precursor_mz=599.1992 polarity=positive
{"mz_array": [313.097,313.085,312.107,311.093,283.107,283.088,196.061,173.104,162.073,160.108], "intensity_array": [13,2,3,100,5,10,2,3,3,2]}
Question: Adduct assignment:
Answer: [2M+Na]+
Question: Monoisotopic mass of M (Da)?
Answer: 288.1045
Question: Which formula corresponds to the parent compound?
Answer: C14H16N4OS
Question: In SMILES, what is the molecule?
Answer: CC1CCN(C)c2ccccc2N1C(=O)c1csnn1
Question: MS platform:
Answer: Bruker timsTOF Pro 2
Question: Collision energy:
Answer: 60 eV
Question: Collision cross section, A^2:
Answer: 245.3
